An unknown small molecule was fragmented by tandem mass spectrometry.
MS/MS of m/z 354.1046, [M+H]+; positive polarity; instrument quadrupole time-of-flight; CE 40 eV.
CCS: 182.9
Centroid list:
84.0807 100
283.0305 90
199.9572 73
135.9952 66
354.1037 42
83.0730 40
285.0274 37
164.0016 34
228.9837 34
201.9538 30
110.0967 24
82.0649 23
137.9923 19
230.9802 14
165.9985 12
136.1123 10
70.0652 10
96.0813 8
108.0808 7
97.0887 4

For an [M+H]+ ion, the uncharged species has mass 354.1046 - 1.0073 = 353.0973 Da.
Formula: C16H20ClN3O2S, +2.4 ppm, RDBE 8 (one of 96 candidates at 10 ppm).
Given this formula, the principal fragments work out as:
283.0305 C12H12ClN2O2S+, loss of pyrrolidine (C4H9N)
199.9572 C7H3ClNO2S+, loss of C9H18N2
135.9952 C7H3ClN+, loss of C9H18N2O2S
84.0807 C5H10N+, loss of C11H11ClN2O2S
83.0730 C5H9N+, loss of C11H12ClN2O2S
Portions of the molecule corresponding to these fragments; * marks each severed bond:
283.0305 *CC1CCCN1S(=O)(=O)c1ccc(C#N)c(Cl)c1
199.9572 *S(=O)(=O)c1ccc(C#N)c(Cl)c1
135.9952 *c1ccc(C#N)c(Cl)c1
84.0807 *CN1CCCC1
What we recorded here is 2-chloro-4-({2-[(pyrrolidin-1-yl)methyl]pyrrolidin-1-yl}sulfonyl)benzonitrile, with formula C16H20ClN3O2S and SMILES N#Cc1ccc(S(=O)(=O)N2CCCC2CN2CCCC2)cc1Cl.
